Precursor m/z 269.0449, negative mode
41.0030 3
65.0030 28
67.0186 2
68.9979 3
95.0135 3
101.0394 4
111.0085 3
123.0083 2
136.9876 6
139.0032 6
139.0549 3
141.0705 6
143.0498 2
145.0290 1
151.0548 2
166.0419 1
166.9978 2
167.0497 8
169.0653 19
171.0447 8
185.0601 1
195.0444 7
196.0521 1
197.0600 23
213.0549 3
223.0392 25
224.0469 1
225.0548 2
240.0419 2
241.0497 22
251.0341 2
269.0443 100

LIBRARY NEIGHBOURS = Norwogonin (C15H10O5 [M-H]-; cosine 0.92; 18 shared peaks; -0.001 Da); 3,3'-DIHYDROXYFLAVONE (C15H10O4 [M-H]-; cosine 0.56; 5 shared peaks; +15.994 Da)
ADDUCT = [M-H]-
NEUTRAL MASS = 270.0528
CANDIDATE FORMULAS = C13H12F2O2S (-1.6 ppm), C15H10O5 (-2.4 ppm), C8H7FN6O4 (+3.3 ppm), C7H12ClFN4O4 (-3.5 ppm), C6H12F2N6S2 (-4.1 ppm); 18 CHNOPSFCl formulas within 5 ppm
FORMULA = C15H10O5
FRAGMENTS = 241.0497 C14H9O4-; 223.0392 C14H7O3-
CLASS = Phenylpropanoids and polyketides > Flavonoids > Flavones
NP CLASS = Shikimates and Phenylpropanoids; Flavonoids; Flavones
NAME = baicalein
SMILES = O=c1cc(-c2ccccc2)oc2cc(O)c(O)c(O)c12
MAIN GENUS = Scutellaria
INSTRUMENT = Orbitrap ID-X, MSn scans merged into one pseudo-MS2
COLLISION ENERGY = merged NCE 20/40/45/60
